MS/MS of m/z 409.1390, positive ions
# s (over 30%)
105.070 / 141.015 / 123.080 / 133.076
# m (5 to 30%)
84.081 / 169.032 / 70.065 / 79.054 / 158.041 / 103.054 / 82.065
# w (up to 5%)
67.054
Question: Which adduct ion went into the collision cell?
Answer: [M+H]+
Question: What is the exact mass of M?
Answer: 408.1319
Question: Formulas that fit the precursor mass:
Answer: C20H22F2N2O3S (-0.5 ppm), C22H20N2O6 (-1.0 ppm), C17H21ClN6O4 (+1.1 ppm), C16H29N2O4PS2 (+2.7 ppm), C15H25F5N2OS2 (-2.8 ppm); 97 CHNOPSFCl formulas within 5 ppm
Question: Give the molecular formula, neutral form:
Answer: C20H22F2N2O3S
Question: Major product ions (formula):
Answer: 141.015 C7H3F2O+, 105.070 C8H9+, 84.081 C5H10N+
Question: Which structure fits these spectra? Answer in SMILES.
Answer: Cc1ccc(C)c(S(=O)(=O)N2CCCC2CNC(=O)c2c(F)cccc2F)c1
Question: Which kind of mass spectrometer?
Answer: Orbitrap ID-X
Question: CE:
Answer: NCE 60%
